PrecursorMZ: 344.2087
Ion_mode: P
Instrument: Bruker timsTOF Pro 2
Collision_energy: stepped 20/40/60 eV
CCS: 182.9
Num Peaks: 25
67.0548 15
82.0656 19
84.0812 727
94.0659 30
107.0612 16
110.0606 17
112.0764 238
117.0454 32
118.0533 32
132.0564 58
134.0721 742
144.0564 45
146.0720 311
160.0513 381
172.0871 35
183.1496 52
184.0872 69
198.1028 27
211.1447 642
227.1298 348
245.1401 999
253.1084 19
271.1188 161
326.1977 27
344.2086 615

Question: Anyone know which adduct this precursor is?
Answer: [M+H]+
Question: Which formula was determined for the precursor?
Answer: C18H26N5O2+
Question: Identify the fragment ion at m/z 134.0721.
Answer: C7H8N3+
Question: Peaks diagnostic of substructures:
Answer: 84.0812 = tetrahydropyridinium (piperidine type)
Question: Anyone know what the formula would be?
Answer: C18H25N5O2
Question: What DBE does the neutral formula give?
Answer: 9
Question: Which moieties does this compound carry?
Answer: amide, urea, benzene ring, piperidine, imidazole
Question: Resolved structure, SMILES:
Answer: C1C(C(=O)Nc2cccc3[nH]cnc23)CCCN1C(=O)NCC(C)C
